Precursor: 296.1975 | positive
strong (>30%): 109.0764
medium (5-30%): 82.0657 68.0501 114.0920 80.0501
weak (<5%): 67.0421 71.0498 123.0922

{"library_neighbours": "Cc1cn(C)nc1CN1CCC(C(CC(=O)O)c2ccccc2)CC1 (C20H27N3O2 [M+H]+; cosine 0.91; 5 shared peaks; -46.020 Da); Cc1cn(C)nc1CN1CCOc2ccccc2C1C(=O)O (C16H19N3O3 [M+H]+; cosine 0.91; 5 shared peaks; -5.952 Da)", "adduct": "[M+H]+", "neutral_mass": "295.1896", "candidate_formulas": "C15H25N3O3 (+2.1 ppm), C10H26ClN7O (+5.0 ppm), C15H25F4N (-7.1 ppm), C8H22FN9O2 (+7.4 ppm), C12H29N3O3S (-9.3 ppm); 13 CHNOPSFCl formulas within 10 ppm", "formula": "C15H25N3O3", "fragments": "114.0920 C6H12NO+, 109.0764 C6H9N2+, 82.0657 C5H8N+, 80.0501 C5H6N+, 68.0501 C4H6N+", "smiles": "COCC1CC(OC)CN1C(=O)CCc1c(C)n[nH]c1C", "instrument": "Bruker timsTOF Pro 2", "collision_energy": "60 eV", "ccs": "165.2"}
